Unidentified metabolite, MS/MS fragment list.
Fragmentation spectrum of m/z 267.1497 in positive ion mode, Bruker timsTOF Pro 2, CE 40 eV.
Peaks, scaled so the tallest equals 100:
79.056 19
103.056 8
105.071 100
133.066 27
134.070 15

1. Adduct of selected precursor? [M+H]+
2. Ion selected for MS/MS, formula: C14H20FN2O2+
3. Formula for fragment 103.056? C5H8FO+
4. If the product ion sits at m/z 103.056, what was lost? C9H12N2O
5. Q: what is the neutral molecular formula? C14H19FN2O2
6. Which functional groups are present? amide, benzene ring
7. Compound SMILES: Cc1cccc(C(=O)NC(C)C(=O)NCCF)c1C
